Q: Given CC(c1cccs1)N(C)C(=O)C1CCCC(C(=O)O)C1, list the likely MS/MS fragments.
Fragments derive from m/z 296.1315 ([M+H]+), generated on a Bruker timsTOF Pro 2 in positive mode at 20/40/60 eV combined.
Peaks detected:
mz_values = [111.027,168.103,140.108,77.040,186.113,296.132]
intensity_values = [100,29,10,6,4,2]
assignment = ["C6H7S+","C9H14NO2+","C8H14NO+","C6H5+","C9H16NO3+","C15H22NO3S+"]
CCS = 165.8
